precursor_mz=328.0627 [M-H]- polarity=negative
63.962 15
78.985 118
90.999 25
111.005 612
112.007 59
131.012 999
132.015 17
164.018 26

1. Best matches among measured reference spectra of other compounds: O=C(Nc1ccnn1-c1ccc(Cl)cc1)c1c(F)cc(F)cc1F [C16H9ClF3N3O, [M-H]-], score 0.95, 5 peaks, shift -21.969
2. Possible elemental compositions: C15H14F3NO2S (+0.7 ppm), C12H22Cl2NO3P (-4.4 ppm), C15H9F2N5O2 (-7.5 ppm); 78 CHNOPSFCl formulas within 10 ppm
3. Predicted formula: C15H14F3NO2S
4. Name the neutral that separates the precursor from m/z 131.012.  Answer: C9H11NO2S
5. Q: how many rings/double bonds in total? 8
6. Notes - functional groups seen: sulfone, aniline nitrogen, benzene ring, aryl fluoride
7. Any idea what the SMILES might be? Cc1ccc(NCc2cc(F)c(F)c(F)c2)cc1S(C)(=O)=O
8. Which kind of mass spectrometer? Bruker timsTOF Pro 2
9. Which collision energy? 40 eV
10. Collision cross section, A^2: 172.2
